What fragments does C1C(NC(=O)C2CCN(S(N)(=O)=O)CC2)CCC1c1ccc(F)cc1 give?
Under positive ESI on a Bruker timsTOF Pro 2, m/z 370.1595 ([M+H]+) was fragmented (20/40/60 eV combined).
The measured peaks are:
370.160:1.00 C17H25FN3O3S+
163.054:0.90
109.045:0.83 C7H6F+
191.049:0.66
353.133:0.50 C17H22FN2O3S+
84.081:0.49 C5H10N+
82.065:0.40 C5H8N+
112.076:0.34 C6H10NO+
163.092:0.25 C11H12F+
180.119:0.18 C11H15FN+
109.007:0.14 CH5N2O2S+
146.027:0.06 C5H8NO2S+
165.051:0.05
355.132:0.05
111.092:0.03 C6H11N2+
193.045:0.03
CCS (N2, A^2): 194.9
